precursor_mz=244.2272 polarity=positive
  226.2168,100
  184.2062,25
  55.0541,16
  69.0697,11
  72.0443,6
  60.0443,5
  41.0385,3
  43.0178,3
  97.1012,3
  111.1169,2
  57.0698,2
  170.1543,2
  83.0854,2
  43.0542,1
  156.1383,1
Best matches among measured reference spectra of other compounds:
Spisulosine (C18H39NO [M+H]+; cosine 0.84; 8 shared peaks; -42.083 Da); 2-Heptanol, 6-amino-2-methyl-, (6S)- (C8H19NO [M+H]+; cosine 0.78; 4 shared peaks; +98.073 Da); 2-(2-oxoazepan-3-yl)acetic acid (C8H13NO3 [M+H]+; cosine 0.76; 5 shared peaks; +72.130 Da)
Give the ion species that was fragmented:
[M+H]+
Possible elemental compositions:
C14H29NO2 (+0.4 ppm)
Give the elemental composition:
C14H29NO2
Fragment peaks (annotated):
226.2168 C14H28NO+; 184.2062 C12H26N+; 55.0541 C4H7+
Telltale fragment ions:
57.0698 = butyl cation
What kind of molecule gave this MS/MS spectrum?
Organic oxygen compounds > Organooxygen compounds > Alcohols and polyols
Substructures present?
amide; alcohol; long alkyl chain
Structure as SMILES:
CC(=O)NCCCCCCCCCC(C)(C)O
Name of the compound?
N-(10-hydroxy-10-methylundecyl)acetamide
Instrument:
Orbitrap ID-X
CE:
merged NCE 15/20/60
